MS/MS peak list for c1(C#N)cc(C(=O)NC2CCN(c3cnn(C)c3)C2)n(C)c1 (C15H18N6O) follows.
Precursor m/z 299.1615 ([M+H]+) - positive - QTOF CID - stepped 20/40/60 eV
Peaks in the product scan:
78.0355 12 C5H4N+
105.0456 7 C6H5N2+
108.0565 11 C5H6N3+
123.0941 7 C7H11N2+
133.0404 62 C7H5N2O+
150.1031 33 C8H12N3+
166.1215 7
299.1618 100 C15H19N6O+
